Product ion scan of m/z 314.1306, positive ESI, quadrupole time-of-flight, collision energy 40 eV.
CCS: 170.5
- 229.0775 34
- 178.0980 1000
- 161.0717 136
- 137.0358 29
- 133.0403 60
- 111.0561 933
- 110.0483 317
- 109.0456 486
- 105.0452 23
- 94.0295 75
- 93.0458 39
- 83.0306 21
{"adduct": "[M+H]+", "formula": "C17H16FN3O2", "fragments": "229.0775 C13H10FN2O+; 178.0980 C9H12N3O+; 109.0456 C7H6F+", "smiles": "N#CCCCOc1cccnc1NC(=O)Cc1cccc(F)c1"}
